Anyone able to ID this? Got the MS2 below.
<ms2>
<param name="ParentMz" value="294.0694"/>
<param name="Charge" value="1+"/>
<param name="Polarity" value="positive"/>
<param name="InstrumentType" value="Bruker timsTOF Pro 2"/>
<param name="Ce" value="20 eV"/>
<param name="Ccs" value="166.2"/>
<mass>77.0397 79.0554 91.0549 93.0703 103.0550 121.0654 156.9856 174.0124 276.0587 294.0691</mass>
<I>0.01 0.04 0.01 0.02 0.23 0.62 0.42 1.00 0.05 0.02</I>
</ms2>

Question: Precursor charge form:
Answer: [M+H]+
Question: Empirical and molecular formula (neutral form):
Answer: C15H13ClFNO2
Question: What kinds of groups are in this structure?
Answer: amide; alcohol; benzene ring; aryl fluoride; aryl chloride
Question: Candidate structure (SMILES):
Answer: O=C(NC(CO)c1ccccc1)c1ccc(F)c(Cl)c1
